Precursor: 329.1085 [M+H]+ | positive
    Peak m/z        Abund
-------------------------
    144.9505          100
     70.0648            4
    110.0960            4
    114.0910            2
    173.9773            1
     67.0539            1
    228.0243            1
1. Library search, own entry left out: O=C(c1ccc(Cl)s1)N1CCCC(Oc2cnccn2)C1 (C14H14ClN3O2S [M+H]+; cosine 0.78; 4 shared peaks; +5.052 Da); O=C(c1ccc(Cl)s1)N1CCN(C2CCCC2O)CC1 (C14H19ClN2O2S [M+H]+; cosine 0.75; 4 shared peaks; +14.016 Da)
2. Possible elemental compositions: C15H21ClN2O2S (0.0 ppm), C23H17Cl (-2.0 ppm), C12H16N4O7 (-2.1 ppm), C24H12N2 (+3.6 ppm), C16H13F5N2 (+4.1 ppm); 37 CHNOPSFCl formulas within 5 ppm
3. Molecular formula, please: C15H21ClN2O2S
4. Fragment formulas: 144.9505 C5H2ClOS+; 110.0960 C7H12N+; 70.0648 C4H8N+
5. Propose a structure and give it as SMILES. C1(OC)CCN(C2CCN(C(=O)c3ccc(Cl)s3)CC2)C1
6. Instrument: Orbitrap ID-X
7. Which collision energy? 60% (normalized)
